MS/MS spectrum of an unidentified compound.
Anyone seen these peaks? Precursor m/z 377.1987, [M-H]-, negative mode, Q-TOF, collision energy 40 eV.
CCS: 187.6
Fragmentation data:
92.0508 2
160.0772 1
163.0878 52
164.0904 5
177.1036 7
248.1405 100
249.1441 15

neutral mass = 378.2056
precursor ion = C22H25N4O2-
fragments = 248.1405 C13H18N3O2-; 177.1036 C10H13N2O-; 163.0878 C9H11N2O-
formula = C22H26N4O2
rdbe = 12
groups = amide; tertiary amine; benzene ring; indole
name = N-ethyl-3-(2-{ethyl[(1H-indol-5-yl)methyl]amino}acetamido)benzamide
smiles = CCNC(=O)c1cccc(NC(=O)CN(CC)Cc2ccc3[nH]ccc3c2)c1
